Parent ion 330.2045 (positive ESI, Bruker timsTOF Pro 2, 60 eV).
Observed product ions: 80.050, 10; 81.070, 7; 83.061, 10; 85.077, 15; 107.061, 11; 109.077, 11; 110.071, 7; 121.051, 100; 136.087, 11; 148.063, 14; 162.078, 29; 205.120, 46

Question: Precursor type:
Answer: [M+H]+
Question: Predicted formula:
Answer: C16H23N7O
Question: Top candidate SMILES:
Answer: C1CN(C(=O)NC2CCCCC2)CCN1c1ccc2nncn2n1
